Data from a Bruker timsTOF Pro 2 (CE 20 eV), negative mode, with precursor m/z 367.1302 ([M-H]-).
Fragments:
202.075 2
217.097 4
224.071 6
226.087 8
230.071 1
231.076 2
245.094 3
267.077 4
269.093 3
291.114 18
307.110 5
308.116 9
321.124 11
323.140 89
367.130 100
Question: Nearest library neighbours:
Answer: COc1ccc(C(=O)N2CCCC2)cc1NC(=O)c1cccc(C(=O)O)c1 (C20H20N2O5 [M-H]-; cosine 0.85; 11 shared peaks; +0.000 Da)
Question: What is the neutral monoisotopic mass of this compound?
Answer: 368.1372
Question: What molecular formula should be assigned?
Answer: C20H20N2O5
Question: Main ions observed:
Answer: 323.140 C19H19N2O3-, 321.124 C19H17N2O3-, 291.114 C18H15N2O2-
Question: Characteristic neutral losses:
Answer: CO2 (carbon dioxide) to 323.140; CH2O2 (formic acid (or H2O + CO)) to 321.124
Question: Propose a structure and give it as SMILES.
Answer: c1(NC(=O)c2ccc(C(=O)O)cc2)cc(C(=O)N2CCCC2)ccc1OC
